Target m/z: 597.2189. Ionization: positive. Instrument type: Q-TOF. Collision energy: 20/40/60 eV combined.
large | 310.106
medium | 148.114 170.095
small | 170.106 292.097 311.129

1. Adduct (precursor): [2M+Na]+
2. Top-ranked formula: C16H17NO4
3. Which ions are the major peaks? 310.106 C16H17NNaO4+, 170.095 C12H12N+, 148.114 C10H14N+
4. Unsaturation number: 9
5. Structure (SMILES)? CCN(C(=O)c1ccoc1)C(Cc1ccccc1)C(=O)O
